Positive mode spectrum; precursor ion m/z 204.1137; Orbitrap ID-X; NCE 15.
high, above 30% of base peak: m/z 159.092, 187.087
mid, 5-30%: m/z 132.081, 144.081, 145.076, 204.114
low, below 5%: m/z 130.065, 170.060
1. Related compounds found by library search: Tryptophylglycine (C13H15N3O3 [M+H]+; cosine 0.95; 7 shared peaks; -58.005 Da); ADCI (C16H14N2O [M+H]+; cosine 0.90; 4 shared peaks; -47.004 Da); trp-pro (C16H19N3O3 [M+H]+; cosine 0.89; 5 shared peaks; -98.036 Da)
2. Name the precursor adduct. [M+H]+
3. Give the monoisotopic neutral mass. 203.1059
4. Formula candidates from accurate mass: C11H13N3O (+2.8 ppm), C8H14FN3O2 (-2.9 ppm)
5. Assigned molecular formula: C11H13N3O
6. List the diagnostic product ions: 159.092 = tryptophan immonium
7. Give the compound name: L-Tryptophanamide
8. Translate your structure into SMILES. NC(=O)C(N)Cc1c[nH]c2ccccc12
